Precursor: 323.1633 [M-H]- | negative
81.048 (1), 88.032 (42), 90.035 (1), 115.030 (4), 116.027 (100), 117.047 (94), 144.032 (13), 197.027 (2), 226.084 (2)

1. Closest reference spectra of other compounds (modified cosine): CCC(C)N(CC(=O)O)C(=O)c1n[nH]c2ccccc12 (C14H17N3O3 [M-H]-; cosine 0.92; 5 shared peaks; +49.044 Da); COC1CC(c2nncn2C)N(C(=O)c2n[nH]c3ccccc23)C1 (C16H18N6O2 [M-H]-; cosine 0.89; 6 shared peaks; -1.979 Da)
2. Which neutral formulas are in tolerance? C17H20N6O (+2.2 ppm), C16H25ClN4O (-3.4 ppm), C14H24N6OS (-8.2 ppm), C16H27F3OS (-8.9 ppm); 35 CHNOPSFCl formulas within 10 ppm
3. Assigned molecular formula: C17H20N6O
4. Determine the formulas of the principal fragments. 117.047 C7H5N2-; 115.030 C7H3N2-
5. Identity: 3-[4-methyl-3-(1-methyl-1H-imidazol-2-yl)piperazine-1-carbonyl]-1H-indazole
6. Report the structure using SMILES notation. CN1CCN(C(=O)c2n[nH]c3ccccc23)CC1c1nccn1C
7. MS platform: Bruker timsTOF Pro 2
8. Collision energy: 60 eV
9. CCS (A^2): 178.1
